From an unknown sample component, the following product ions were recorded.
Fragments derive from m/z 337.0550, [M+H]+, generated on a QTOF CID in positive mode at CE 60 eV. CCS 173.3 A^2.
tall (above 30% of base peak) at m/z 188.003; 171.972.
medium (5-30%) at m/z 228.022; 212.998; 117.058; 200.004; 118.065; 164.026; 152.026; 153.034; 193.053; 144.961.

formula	C13H18Cl2N2O2S
smiles	CS(=O)(=O)CCN1CCN(c2c(Cl)cccc2Cl)CC1
name	1-(2,6-dichlorophenyl)-4-(2-methanesulfonylethyl)piperazine
